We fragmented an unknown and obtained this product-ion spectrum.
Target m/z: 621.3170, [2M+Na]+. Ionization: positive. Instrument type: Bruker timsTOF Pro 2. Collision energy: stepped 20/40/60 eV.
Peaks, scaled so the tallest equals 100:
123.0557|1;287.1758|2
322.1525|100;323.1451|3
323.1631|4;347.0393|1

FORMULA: C17H21N3O2
SMILES: c1cccc(C2(CO)CCN(C(=O)c3n[nH]c(C)c3C)C2)c1
NAME: [1-(4,5-dimethyl-1H-pyrazole-3-carbonyl)-3-phenylpyrrolidin-3-yl]methanol
